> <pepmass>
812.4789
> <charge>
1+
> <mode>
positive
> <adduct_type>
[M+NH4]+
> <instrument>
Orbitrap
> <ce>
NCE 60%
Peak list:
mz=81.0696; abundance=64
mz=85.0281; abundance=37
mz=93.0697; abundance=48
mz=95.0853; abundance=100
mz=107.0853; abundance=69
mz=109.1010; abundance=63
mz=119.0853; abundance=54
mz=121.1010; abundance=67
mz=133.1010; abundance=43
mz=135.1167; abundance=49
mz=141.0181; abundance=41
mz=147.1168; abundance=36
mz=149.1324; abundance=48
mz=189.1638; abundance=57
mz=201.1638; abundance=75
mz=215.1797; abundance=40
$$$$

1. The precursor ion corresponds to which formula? C42H70NO14+
2. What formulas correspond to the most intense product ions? 201.1638 C15H21+; 121.1010 C9H13+; 107.0853 C8H11+; 95.0853 C7H11+; 81.0696 C6H9+
3. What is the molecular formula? C42H66O14
4. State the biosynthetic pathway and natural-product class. Terpenoids; Triterpenoids; Oleanane triterpenoids
5. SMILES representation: C(=O)(O)C1OC(OC2CCC3(C)C(CCC4(C)C3CC=C3C5CC(C)(C)CCC5(C(=O)O)CCC34C)C2(C)C)C(O)C(OC2OC(CO)C(O)C(O)C2O)C1O
6. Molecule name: Calenduloside G
